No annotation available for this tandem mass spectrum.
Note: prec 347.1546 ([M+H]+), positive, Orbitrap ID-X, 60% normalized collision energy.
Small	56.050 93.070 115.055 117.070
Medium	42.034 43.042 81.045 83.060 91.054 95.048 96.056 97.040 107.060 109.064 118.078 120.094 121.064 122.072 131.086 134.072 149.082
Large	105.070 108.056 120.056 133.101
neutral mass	346.1463
precursor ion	C17H23N4O2S+
fragments	134.072 C7H8N3+; 133.101 C10H13+; 121.064 C6H7N3+; 120.056 C6H6N3+; 108.056 C5H6N3+; 81.045 C4H5N2+; 43.042 C2H5N+; 42.034 C2H4N+
formula	C17H22N4O2S
rdbe	9
groups	sulfonamide; benzene ring
smiles	Cc1cc(C)c(C)c(S(=O)(=O)NC2CN(c3cnccn3)C2)c1C
